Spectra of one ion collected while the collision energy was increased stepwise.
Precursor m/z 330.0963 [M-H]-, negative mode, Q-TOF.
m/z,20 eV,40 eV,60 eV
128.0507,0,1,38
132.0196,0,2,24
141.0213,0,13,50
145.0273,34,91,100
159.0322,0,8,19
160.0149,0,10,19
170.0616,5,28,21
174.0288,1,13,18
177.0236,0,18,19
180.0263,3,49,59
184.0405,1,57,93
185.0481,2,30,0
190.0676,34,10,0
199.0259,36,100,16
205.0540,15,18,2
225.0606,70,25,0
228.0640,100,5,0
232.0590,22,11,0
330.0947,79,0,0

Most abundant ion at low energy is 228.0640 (C11H9F3NO-); at high energy it is 145.0273 (C7H4F3-).
Q: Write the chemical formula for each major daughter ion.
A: 232.0590 C10H9F3NO2-, 228.0640 C11H9F3NO-, 225.0606 C11H9F2NO2-, 199.0259 C9H4F3NO-, 185.0481 C11H7NO2-, 184.0405 C11H6NO2-, 174.0288 C11H4F2-, 170.0616 C11H8NO-
Q: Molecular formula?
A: C15H16F3NO4
Q: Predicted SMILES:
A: C=CCOc1ccc(C(F)(F)F)cc1C(=O)N(CC)CC(=O)O
